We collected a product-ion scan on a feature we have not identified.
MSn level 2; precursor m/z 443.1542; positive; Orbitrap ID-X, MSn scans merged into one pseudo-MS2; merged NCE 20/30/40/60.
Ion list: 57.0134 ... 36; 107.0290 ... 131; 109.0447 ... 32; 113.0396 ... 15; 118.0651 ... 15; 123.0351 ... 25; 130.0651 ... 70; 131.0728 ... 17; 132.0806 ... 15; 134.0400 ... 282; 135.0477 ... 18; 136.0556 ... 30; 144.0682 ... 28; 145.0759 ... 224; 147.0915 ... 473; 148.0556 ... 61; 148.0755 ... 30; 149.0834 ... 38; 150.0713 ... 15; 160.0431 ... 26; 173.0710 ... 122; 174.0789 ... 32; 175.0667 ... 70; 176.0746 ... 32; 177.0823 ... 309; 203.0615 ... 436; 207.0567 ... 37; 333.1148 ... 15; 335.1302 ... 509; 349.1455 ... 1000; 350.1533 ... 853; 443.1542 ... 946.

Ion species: [M+H]+
Write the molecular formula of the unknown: C22H23FN4O3S
Which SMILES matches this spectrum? c1(C(=O)Nc2ccc3c(c2)CCCN3S(=O)(=O)CC)cc(-c2ccc(F)cc2)nn1C
